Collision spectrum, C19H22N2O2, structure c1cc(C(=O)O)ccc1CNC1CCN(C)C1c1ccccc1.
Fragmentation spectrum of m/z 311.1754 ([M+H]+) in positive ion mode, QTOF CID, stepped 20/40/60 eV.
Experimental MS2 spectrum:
big peaks (30-100%): [107.050 [C7H7O+] 135.045 [C8H7O2+] 160.113 [C11H14N+] 311.176 [C19H23N2O2+]]
mid-size peaks (5-30%): [91.055 [C7H7+] 115.055 [C9H7+] 117.070 [C9H9+] 268.134 [C17H18NO2+]]
CCS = 176.2
